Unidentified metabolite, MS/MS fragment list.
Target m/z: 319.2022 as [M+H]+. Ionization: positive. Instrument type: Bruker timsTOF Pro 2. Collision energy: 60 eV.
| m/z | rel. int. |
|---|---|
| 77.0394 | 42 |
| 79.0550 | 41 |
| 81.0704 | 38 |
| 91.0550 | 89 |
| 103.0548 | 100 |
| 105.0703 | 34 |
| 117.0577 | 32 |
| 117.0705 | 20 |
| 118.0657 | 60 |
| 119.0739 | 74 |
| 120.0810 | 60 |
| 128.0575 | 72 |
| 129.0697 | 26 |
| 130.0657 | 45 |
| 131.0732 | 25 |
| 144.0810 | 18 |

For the [M+H]+ case the neutral comes to 319.2022 - 1.0073 = 318.1949 Da.
Neutral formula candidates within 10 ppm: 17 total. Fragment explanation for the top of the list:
C18H26N2O3 +1.8 ppm, 100%
C12H27N6O2P +5.1 ppm, 65%
C16H23FN6 -6.0 ppm, 91%
C11H23FN8O2 +6.7 ppm, 65%
C13H24F2N6O -9.6 ppm, 69%
In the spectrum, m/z 128.0575 is attributed to C5H8N2O2+ from C18H26N2O3, which C16H23FN6 cannot reproduce.
Looks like C18H26N2O3 is the answer: fragments fit, +1.8 ppm, RDBE 7.
Sub-formulas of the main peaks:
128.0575 C5H8N2O2+, loss of C13H19O
119.0739 C8H9N+, loss of C10H18NO3
118.0657 C8H8N+, loss of C10H19NO3
103.0548 C8H7+, loss of C10H20N2O3
91.0550 C7H7+, loss of C11H20N2O3; benzyl/tropylium
Suggested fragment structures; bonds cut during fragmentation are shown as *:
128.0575 *NC(=O)N1CCOC(*)C1
103.0548 *CC(*)c1ccccc1
91.0550 *C(*)c1ccccc1
Solution: N-(4-methoxycyclohexyl)-2-phenylmorpholine-4-carboxamide (C18H26N2O3), SMILES COC1CCC(NC(=O)N2CCOC(c3ccccc3)C2)CC1.
Similar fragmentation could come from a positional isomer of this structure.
